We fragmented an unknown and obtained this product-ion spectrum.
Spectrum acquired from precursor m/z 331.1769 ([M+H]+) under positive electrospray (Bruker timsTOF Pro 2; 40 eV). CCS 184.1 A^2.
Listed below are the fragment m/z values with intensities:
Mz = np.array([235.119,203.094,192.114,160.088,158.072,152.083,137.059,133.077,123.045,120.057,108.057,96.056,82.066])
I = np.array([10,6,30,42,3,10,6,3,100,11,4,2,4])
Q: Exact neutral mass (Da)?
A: 330.1692
Q: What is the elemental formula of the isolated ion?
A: C17H23N4O3+
Q: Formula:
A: C17H22N4O3
Q: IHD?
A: 9
Q: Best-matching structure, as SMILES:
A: COC1CC(CNC(=O)c2oc(C)cc2C)N(c2ccncn2)C1
